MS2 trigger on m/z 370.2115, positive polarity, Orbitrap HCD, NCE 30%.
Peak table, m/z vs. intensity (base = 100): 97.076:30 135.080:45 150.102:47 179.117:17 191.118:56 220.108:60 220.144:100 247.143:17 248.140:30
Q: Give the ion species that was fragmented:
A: [M+H]+
Q: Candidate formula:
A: C21H27N3O3
Q: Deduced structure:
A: Cc1ccc(C)c(OCC(=O)N2CCC3CCC32c2nnc(C(C)C)o2)c1
